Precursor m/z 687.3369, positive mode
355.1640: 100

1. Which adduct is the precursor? [2M+Na]+
2. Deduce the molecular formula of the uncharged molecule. C18H24N2O4
3. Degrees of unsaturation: 8
4. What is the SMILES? CC(c1ccccc1)N1CC(C(=O)N2CC(O)CC2CO)CC1=O
5. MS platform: Bruker timsTOF Pro 2
6. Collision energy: 60 eV
7. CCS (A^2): 255.3
